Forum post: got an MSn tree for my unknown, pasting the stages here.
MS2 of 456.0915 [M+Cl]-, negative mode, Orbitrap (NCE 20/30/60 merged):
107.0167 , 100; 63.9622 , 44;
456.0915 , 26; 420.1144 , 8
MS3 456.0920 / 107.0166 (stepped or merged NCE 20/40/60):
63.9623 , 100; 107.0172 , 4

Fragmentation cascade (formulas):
C20H24Cl2N3O3S-, minus C17H17Cl2N3O gives C3H7O2S-
formula	C20H24ClN3O3S
smiles	CCCS(=O)(=O)N1CCCc2cc(NC(=O)NCc3ccc(Cl)cc3)ccc21
